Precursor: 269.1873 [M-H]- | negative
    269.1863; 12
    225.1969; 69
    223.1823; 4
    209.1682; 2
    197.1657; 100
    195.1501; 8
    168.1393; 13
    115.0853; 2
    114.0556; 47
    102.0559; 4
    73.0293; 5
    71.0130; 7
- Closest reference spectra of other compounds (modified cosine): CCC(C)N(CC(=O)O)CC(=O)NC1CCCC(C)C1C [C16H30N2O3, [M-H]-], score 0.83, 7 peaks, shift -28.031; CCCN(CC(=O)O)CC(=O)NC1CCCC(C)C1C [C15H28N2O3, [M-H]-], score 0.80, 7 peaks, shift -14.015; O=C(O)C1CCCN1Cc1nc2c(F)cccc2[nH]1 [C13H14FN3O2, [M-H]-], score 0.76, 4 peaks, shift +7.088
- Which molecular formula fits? C14H26N2O3
- Exercise: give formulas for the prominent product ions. 225.1969 C13H25N2O-; 197.1657 C11H21N2O-; 195.1501 C11H19N2O-; 168.1393 C10H18NO-; 114.0556 C5H8NO2-
- Structure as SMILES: CC1CCCC(NC(=O)CN(C)C(C)C(=O)O)C1C
- Proposed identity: 2-({[(2,3-dimethylcyclohexyl)carbamoyl]methyl}(methyl)amino)propanoic acid
- Instrument: Bruker timsTOF Pro 2
- Collision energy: 40 eV
- CCS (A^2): 168.5
